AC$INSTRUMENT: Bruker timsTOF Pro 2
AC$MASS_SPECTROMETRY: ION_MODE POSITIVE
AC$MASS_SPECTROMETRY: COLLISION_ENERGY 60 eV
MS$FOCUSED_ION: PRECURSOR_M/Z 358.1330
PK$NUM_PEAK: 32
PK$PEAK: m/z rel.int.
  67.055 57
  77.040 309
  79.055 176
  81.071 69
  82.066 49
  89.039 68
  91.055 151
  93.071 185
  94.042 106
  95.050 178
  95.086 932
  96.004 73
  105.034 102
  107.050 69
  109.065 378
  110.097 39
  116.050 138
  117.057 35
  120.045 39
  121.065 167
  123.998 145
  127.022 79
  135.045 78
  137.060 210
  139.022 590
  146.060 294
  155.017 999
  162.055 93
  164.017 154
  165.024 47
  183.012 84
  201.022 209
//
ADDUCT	[M+H]+
NEUTRAL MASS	357.1246
PRECURSOR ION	C16H24NO6S+
FORMULA	C16H23NO6S
GROUPS	carboxylic acid; alcohol; methoxy; sulfonamide; benzene ring
SMILES	COc1ccc(S(=O)(=O)NCC2CCCCC2O)c(CC(=O)O)c1
NAME	2-(2-{[(2-hydroxycyclohexyl)methyl]sulfamoyl}-5-methoxyphenyl)acetic acid
